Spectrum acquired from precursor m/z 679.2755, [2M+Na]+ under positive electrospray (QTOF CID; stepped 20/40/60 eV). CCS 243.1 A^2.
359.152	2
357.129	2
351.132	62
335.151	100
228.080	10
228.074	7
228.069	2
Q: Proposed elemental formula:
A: C18H20N2O4
Q: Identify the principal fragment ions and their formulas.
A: 351.132 C18H20N2NaO4+
Q: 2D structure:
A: NC(=O)C12CCOCC1CN(C(=O)Cc1cc3ccccc3o1)C2
Q: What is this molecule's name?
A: (3aR,7aR)-2-[2-(1-benzofuran-2-yl)acetyl]-octahydropyrano[3,4-c]pyrrole-7a-carboxamide
